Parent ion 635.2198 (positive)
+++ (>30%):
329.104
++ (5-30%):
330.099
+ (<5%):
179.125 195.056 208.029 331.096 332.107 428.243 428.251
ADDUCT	[2M+Na]+
NEUTRAL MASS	306.1150
FORMULA	C14H18N4O2S
SMILES	CC1CCCc2nc(S(=O)(=O)N(C)c3cccnc3)cn21
INSTRUMENT	Bruker timsTOF Pro 2
COLLISION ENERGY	stepped 20/40/60 eV
CCS	236.6
